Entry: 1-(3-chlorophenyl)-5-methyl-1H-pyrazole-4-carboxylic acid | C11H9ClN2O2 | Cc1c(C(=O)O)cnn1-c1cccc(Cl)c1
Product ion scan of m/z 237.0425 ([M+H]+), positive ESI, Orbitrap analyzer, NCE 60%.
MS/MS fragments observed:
117.0571 <62%>  125.0150 <25%> [C7H6Cl+]  129.0100 <75%>  130.0650 <100%>  131.0728 <62%>  139.0056 <60%>  151.0182 <14%>  152.0261 <70%>  155.0603 <22%> [C10H7N2+]  156.0681 <13%> [C10H8N2+]  157.0760 <15%> [C10H9N2+]  158.0838 <14%> [C10H10N2+]
